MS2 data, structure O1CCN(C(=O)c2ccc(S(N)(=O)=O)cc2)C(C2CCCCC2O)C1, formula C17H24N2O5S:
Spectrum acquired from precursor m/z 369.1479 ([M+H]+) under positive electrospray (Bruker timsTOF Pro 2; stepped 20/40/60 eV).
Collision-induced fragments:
75.023:58 92.050:25 93.034:40 108.045:22 120.045:108 121.029:147 138.985:42 156.012:34 184.007:999 227.049:320 228.043:54 269.060:110 351.138:630 369.148:45
